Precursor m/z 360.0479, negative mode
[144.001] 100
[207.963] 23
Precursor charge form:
[M-H]-
Calc. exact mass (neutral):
361.0551
From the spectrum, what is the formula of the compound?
C15H17ClFNO4S
Formula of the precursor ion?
C15H16ClFNO4S-
Give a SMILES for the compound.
CCOC(=O)C1=CCCCC1S(=O)(=O)Nc1ccc(F)cc1Cl
MS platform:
Orbitrap ID-X
Collision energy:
NCE 20
